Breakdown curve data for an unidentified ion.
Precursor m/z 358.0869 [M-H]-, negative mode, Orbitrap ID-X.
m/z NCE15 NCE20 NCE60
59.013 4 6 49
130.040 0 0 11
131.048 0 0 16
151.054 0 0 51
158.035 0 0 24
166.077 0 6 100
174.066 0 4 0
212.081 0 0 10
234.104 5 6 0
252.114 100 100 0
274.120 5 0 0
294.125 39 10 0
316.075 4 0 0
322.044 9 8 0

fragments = 294.125 C14H17FN3O3-, 252.114 C12H15FN3O2-
formula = C14H18FN3O5S
smiles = CC(=O)OC(C)(C)C(=O)Nc1cc2c(cc1F)N(C)S(=O)(=O)N2C
